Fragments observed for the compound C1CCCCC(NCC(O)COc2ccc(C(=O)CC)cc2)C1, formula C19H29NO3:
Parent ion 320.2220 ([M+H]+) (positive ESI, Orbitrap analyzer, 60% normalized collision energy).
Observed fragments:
177.091|11 "C11H13O2+" / 163.075|3 "C10H11O2+" / 151.075|22 "C9H11O2+" / 133.065|8 "C9H9O+" / 105.070|9 "C8H9+" / 97.101|5 "C7H13+" / 74.060|19 "C3H8NO+" / 69.070|9 "C5H9+" / 57.033|47 "C3H5O+" / 56.049|34 "C3H6N+" / 55.054|100 "C4H7+"
